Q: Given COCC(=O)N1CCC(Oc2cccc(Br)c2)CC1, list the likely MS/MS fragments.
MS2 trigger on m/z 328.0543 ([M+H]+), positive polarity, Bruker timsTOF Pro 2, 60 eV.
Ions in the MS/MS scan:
68.0498; 10
80.0501; 22
82.0651; 82
84.0810; 44
94.0664; 8
96.0815; 100
98.0962; 35
104.0630; 15
107.0500; 13
112.0764; 25
117.0703; 11
131.0496; 84
145.0647; 13
146.0710; 15
154.9499; 14
156.9472; 33
CCS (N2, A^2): 171.3
